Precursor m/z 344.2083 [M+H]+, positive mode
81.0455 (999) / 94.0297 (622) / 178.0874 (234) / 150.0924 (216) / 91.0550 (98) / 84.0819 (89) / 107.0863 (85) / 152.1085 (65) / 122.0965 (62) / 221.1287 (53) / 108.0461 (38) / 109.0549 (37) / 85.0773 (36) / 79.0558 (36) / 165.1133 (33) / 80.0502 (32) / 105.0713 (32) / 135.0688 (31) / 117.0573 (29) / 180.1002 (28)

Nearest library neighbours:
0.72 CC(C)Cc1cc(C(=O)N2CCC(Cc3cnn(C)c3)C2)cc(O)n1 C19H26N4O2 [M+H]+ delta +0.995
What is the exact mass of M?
343.2008
State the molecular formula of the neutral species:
C18H25N5O2
Report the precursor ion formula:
C18H26N5O2+
Determine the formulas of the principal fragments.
178.0874 C10H12NO2+, 94.0297 C5H4NO+, 81.0455 C4H5N2+
Structure, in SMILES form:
CC(C)Cc1cc(C(=O)N2CCN(Cc3cn[nH]c3)CC2)cc(O)n1
Which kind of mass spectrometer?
Bruker timsTOF Pro 2
Collision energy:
60 eV
Collision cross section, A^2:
216.1
